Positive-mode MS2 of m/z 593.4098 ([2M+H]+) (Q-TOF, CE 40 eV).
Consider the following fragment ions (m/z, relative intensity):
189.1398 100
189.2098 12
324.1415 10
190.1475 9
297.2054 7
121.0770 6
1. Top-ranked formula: C18H24N4
2. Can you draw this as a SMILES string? c1cncc(CNC2CCCc3cn(C4CCCC4)nc32)c1
